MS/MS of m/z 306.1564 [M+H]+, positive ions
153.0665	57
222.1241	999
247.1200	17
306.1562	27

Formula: C14H19N5O3. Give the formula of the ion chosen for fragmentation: C14H20N5O3+. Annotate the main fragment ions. 222.1241 C11H16N3O2+, 153.0665 C7H9N2O2+. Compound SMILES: n1c(C2CCCN2Cc2cc(=O)n(C)c(=O)n2C)noc1C. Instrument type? Bruker timsTOF Pro 2. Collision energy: 20 eV. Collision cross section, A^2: 168.2.
